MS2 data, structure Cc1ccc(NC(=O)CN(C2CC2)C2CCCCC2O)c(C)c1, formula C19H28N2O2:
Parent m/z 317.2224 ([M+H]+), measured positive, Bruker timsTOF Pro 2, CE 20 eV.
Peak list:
# +++ (above 30% of base peak)
110.097 [C7H12N+]	168.138 [C10H18NO+]	259.181 [C16H23N2O+]	317.223 [C19H29N2O2+]
# ++ (5-30%)
122.097 [C8H12N+]	179.118 [C10H15N2O+]	186.092 [C12H12NO+]	219.150 [C13H19N2O+]
